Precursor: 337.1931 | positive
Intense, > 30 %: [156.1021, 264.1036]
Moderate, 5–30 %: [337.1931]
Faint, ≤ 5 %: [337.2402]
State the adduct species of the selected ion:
[M+H]+
Possible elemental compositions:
C20H29ClO2 (+0.6 ppm), C18H25FN2O3 (+2.7 ppm), C15H30Cl2N4 (+3.2 ppm), C16H27F3N2S (+3.3 ppm); 15 CHNOPSFCl formulas within 5 ppm
What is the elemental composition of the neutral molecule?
C18H25FN2O3
For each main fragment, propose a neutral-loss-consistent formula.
264.1036 C14H15FNO3+, 156.1021 C8H14NO2+
Which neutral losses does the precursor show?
C4H11N (diethylamine) to 264.1036
Annotated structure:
CCN(CC)C(=O)CCC(=O)N1CCC(Oc2cccc(F)c2)C1
Instrument:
Orbitrap ID-X
Collision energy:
NCE 15
